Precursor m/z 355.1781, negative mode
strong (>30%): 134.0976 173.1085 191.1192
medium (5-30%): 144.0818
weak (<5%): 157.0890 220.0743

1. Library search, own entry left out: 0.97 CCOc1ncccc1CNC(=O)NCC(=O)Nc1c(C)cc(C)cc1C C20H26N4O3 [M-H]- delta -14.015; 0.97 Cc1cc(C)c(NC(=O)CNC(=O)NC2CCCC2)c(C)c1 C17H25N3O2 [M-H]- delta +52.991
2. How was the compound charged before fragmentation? [M-H]-
3. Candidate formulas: C19H24N4O3 (+1.5 ppm), C15H29FO8 (+2.1 ppm), C9H22F6N8 (-5.0 ppm), C12H29FN6OS2 (+7.1 ppm), C14H22F2N8O (-8.7 ppm); 52 CHNOPSFCl formulas within 10 ppm
4. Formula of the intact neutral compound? C19H24N4O3
5. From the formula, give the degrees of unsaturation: 10
6. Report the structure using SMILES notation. c1(CNC(=O)NCC(=O)Nc2c(C)cc(C)cc2C)cccnc1OC
7. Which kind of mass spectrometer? Bruker timsTOF Pro 2
8. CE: 40 eV
9. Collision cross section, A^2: 190.8
